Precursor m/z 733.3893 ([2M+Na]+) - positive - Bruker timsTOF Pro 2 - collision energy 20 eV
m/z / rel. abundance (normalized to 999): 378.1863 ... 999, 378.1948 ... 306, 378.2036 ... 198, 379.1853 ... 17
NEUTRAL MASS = 355.2008
FORMULA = C19H25N5O2
PRECURSOR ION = C38H50N10NaO4+
RDBE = 10
